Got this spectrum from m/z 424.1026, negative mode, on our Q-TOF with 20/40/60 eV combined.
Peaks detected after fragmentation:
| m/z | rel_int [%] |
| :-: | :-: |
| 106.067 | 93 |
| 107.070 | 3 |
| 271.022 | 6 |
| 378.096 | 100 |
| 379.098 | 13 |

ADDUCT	[M+HCOO]-
FRAGMENTS	378.096 C17H20N3O3S2-; 271.022 C10H11N2O3S2-; 106.067 C7H8N-
FORMULA	C17H21N3O3S2
RDBE	9
SMILES	c1ccsc1S(=O)(=O)N1CCCC(NC(=O)Cc2ccncc2C)C1
